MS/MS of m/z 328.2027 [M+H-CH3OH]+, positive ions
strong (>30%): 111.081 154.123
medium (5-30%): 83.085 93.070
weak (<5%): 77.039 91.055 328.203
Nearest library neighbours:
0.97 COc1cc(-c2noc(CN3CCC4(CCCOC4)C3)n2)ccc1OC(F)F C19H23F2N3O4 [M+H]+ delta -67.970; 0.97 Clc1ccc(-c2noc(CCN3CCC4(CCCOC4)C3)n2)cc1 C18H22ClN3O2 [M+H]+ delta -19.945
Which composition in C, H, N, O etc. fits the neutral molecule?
C20H29N3O3
Suggested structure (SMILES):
O(C)c1ccc(C2CCN(C(=O)NC3CCC(C(=O)NC)CC3)C2)cc1
Instrument:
Bruker timsTOF Pro 2
Which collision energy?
20/40/60 eV combined
CCS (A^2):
175.6
